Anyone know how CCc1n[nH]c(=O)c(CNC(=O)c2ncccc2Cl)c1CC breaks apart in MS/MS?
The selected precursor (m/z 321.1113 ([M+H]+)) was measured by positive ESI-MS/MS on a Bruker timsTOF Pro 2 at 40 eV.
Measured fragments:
165.1028; I=100,
137.1079; I=97,
111.9954; I=38,
139.9908; I=22,
109.0767; I=19,
157.0171; I=10,
94.0657; I=9,
95.0497; I=8,
82.0658; I=7,
92.0501; I=7,
110.0603; I=7,
163.0879; I=6,
137.0715; I=4,
120.0442; I=3,
150.0791; I=3,
149.0709; I=2
CCS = 173.4
